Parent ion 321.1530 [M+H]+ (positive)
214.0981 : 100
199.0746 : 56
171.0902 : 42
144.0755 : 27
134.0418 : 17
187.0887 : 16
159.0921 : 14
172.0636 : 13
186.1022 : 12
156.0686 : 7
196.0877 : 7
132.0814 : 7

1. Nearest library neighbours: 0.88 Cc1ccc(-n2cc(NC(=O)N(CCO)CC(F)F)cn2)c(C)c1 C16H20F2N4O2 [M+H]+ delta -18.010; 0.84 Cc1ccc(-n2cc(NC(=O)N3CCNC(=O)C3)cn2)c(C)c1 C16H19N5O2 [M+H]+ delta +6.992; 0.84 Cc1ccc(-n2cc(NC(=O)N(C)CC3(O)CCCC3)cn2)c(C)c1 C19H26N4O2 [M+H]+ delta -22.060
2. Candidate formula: C16H18F2N4O
3. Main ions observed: 214.0981 C12H12N3O+; 199.0746 C11H9N3O+; 186.1022 C11H12N3+; 159.0921 C10H11N2+; 134.0418 C5H6F2NO+
4. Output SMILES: N(C(=O)N1CCC(F)(F)C1)c1cnn(-c2ccc(C)cc2C)c1
5. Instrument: Bruker timsTOF Pro 2
6. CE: 40 eV
7. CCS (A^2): 182.2
